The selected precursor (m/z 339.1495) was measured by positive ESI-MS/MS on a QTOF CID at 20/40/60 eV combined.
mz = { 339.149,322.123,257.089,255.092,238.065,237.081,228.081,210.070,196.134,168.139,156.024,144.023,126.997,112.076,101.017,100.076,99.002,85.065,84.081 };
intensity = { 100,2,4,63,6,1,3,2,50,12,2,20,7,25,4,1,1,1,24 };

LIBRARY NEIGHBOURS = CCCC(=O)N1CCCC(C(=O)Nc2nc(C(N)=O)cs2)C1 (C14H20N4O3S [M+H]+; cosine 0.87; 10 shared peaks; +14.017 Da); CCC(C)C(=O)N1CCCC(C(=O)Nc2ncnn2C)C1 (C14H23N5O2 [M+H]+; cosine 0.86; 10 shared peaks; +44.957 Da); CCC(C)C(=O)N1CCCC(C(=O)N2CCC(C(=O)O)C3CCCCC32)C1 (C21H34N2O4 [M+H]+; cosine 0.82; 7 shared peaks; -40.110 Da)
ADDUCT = [M+H]+
FORMULA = C15H22N4O3S
NAME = N-(5-carbamoyl-1,3-thiazol-2-yl)-1-(2,2-dimethylpropanoyl)piperidine-3-carboxamide
SMILES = CC(C)(C)C(=O)N1CCCC(C(=O)Nc2ncc(C(N)=O)s2)C1
